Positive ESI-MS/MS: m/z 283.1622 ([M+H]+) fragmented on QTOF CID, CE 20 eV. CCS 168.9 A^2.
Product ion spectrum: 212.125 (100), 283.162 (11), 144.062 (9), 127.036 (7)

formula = C15H20F2N2O
smiles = CNCC(=O)N(Cc1cc(F)ccc1F)C1CCCC1
